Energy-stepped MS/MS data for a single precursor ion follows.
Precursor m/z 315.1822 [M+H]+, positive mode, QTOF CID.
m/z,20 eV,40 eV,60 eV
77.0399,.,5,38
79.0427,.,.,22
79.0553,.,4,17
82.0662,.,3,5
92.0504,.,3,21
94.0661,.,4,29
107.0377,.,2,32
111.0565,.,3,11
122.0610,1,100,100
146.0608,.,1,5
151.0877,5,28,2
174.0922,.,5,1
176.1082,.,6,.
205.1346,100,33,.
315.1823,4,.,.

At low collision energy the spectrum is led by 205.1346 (C12H17N2O+); at high energy, 122.0610 (C7H8NO+) takes over.
Fragments: 205.1346 C12H17N2O+; 151.0877 C8H11N2O+; 122.0610 C7H8NO+; 111.0565 C5H7N2O+; 94.0661 C6H8N+; 92.0504 C6H6N+; 79.0553 C6H7+; 79.0427 C5H5N+
Formula: C17H22N4O2
Smiles: COc1cccc(CN2CCC(Oc3ncc(C)cn3)CC2)n1
